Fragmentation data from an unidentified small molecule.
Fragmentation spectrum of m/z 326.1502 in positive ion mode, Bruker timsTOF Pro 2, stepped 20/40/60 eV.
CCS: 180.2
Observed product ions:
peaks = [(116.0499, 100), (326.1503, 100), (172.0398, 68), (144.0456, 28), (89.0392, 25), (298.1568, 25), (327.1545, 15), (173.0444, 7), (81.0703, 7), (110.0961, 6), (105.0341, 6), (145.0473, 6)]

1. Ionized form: [M+H]+
2. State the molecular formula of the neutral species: C18H19N3O3
3. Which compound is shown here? 4-(2-phenyl-1,3-oxazole-4-carbonyl)-decahydroquinoxalin-2-one
4. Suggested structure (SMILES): c1(-c2nc(C(=O)N3CC(=O)NC4CCCCC43)co2)ccccc1
